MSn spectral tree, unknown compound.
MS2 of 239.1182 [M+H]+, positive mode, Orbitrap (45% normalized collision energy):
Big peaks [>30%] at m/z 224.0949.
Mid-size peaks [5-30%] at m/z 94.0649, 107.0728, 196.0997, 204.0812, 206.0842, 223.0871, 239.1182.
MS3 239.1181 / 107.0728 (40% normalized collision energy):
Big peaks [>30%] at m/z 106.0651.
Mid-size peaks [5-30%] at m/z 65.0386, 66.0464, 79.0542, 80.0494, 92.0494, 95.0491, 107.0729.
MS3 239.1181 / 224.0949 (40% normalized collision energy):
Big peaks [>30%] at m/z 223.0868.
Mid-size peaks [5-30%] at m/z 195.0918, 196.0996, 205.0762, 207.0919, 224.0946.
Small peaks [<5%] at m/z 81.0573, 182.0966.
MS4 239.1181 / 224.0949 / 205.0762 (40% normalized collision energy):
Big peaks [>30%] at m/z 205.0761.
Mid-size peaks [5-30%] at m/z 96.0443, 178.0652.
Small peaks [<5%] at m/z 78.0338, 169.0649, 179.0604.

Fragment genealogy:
C15H15N2O+, minus C8H6NO gives C7H9N+
C15H15N2O+, minus CH3 gives C14H12N2O+, minus H3O gives C14H9N2+
{"formula": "C15H14N2O", "class": "Organoheterocyclic compounds > Indoles and derivatives > Indolines", "name": "Semaxanib", "smiles": "Cc1cc(C)c(C=C2C(=O)Nc3ccccc32)[nH]1"}
